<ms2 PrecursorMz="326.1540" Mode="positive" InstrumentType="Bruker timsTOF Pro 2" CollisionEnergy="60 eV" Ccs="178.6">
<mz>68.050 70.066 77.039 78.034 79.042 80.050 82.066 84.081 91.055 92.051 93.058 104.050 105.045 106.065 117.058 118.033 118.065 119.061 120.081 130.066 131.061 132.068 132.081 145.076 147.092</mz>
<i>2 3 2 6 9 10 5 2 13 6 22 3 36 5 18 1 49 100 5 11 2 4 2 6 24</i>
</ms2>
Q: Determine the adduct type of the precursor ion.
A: [M+H]+
Q: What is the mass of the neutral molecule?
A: 325.1460
Q: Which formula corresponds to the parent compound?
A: C15H23N3O3S
Q: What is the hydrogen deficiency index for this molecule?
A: 6
Q: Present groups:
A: methoxy; sulfonamide; pyridine; piperidine; pyrrolidine
Q: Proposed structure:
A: COC1CCN(S(=O)(=O)N2CCCC2c2cccnc2)CC1
